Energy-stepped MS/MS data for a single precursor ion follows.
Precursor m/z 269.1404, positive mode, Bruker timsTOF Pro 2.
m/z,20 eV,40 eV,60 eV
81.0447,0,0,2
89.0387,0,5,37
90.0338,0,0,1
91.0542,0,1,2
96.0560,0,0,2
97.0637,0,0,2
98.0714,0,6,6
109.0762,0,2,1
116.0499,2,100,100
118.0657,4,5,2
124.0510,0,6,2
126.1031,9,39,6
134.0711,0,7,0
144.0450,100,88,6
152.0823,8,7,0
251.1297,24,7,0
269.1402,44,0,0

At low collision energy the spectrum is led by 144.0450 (C9H6NO+); at high energy, 116.0499 (C8H6N+) takes over.
Adduct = [M+H]+
Formula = C15H16N4O
Smiles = c1(CC)[nH]nc(NC(=O)c2cccc3cc[nH]c23)c1C
